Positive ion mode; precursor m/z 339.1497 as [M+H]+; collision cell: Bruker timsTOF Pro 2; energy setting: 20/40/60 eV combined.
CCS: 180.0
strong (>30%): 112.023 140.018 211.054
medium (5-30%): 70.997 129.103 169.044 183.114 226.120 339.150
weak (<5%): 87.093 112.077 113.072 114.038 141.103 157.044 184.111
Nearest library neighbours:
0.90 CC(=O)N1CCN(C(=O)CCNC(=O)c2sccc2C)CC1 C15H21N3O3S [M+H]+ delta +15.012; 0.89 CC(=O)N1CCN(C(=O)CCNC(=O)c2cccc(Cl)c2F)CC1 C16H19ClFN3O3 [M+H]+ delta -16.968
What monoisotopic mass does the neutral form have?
338.1413
What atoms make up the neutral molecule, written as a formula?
C15H22N4O3S
Peak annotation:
211.054 C9H11N2O2S+; 183.114 C9H15N2O2+; 169.044 C7H9N2OS+; 140.018 C6H6NOS+; 112.023 C5H6NS+
Canonical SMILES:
CC(=O)N1CCN(C(=O)CCNC(=O)c2sc(C)nc2C)CC1
